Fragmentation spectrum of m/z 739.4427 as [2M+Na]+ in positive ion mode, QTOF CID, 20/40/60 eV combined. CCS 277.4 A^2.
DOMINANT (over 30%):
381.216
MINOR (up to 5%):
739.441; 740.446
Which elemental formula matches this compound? C21H30N2O3
